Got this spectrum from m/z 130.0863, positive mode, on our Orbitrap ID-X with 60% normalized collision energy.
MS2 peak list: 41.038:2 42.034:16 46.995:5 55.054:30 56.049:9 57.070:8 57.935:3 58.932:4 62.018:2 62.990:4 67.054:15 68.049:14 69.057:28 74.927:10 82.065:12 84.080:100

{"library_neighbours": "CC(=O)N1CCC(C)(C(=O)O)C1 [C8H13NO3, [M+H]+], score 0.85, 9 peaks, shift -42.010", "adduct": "[M+H]+", "formula": "C6H11NO2", "smiles": "CC1CCNC1C(=O)O"}
